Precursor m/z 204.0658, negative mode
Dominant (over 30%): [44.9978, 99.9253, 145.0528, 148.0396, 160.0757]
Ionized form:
[M-H]-
Candidate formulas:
C5H12N5O2P (+1.0 ppm), C6H11F4NO2 (+2.4 ppm), C11H11NO3 (-4.0 ppm); 5 CHNOPSFCl formulas within 5 ppm
What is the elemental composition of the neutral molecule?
C11H11NO3
Annotate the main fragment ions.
160.0757 C10H10NO-, 148.0396 C8H6NO2-, 145.0528 C9H7NO-, 44.9978 CHO2-
Tentative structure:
CN1C(=O)CCc2ccc(C(=O)O)cc21
Instrument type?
Orbitrap ID-X
Energy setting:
60% (normalized)
